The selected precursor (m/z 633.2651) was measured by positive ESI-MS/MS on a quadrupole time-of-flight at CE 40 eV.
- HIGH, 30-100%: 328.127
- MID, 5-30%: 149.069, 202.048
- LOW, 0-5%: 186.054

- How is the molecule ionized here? [2M+Na]+
- what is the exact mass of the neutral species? 305.1376
- Molecular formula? C15H19N3O4
- Formula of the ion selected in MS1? C30H38N6NaO8+
- Label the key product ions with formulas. 328.127 C15H19N3NaO4+
- Substructures: amide; methoxy; benzene ring
- Report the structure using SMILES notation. CCCCC(=O)Nc1nonc1-c1ccc(OC)c(OC)c1
- Compound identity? N-[4-(3,4-dimethoxyphenyl)-1,2,5-oxadiazol-3-yl]pentanamide
